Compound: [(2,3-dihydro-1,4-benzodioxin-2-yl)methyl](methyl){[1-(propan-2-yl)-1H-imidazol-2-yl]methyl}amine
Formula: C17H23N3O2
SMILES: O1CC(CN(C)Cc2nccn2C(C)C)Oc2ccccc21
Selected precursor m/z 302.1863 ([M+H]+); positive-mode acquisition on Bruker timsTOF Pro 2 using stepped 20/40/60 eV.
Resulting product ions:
+++ (> 30 %): m/z 81.045 [C4H5N2+], 123.092 [C7H11N2+], 302.187 [C17H24N3O2+]
++ (5–30 %): m/z 192.102 [C11H14NO2+]
